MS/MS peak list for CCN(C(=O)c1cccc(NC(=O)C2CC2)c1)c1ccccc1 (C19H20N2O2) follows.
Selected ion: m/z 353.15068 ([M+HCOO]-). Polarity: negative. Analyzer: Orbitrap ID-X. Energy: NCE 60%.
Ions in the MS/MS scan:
[44.99768 100]|[168.08107 19] (C12H10N-)|[307.14432 15] (C19H19N2O2-)|[239.11822 12] (C15H15N2O-)|[159.06825 5] (C10H9NO-)|[236.10728 4]|[185.07127 4] (C11H9N2O-)|[122.02415 4]|[213.10249 4] (C13H13N2O-)|[166.06557 3] (C12H8N-)|[160.07597 2] (C10H10NO-)|[237.06581 2] (C14H9N2O2-)|[41.99802 2] (CNO-)
